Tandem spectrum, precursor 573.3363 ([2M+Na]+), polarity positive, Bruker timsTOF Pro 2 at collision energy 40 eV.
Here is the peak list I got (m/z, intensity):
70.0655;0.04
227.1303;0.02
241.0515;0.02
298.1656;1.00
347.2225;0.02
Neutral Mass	275.1746
Formula	C14H21N5O
Fragments	70.0655 C4H8N+
Smiles	Cc1nc(C2CCCCN2Cc2nc(C)c(C)o2)n[nH]1
